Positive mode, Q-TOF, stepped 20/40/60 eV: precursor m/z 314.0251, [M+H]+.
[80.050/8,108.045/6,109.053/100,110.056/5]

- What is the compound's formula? C13H12ClNO4S
- Determine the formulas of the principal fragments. 109.053 C6H7NO+; 108.045 C6H6NO+; 80.050 C5H6N+
- Which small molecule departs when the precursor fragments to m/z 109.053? C7H6ClO3S
- Structure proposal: COc1ccc(Cl)cc1S(=O)(=O)Nc1ccccc1O
- Can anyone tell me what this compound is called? 5-chloro-N-(2-hydroxyphenyl)-2-methoxybenzene-1-sulfonamide
